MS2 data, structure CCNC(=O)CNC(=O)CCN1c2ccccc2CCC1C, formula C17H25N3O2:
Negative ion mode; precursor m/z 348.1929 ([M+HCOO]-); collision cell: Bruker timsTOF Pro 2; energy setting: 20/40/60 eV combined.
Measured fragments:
[128.053, 27]; [146.097, 138]; [155.082, 999]; [302.190, 91]
